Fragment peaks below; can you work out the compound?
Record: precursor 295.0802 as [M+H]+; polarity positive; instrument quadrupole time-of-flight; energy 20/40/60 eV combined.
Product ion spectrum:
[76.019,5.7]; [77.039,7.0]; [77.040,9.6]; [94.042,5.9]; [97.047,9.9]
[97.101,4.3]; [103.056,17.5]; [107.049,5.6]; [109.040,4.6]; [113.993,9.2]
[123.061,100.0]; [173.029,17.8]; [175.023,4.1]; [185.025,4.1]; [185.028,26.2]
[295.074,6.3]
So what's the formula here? C15H15FO3S
Which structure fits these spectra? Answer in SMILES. Cc1cc(F)ccc1COc1ccc(S(C)(=O)=O)cc1
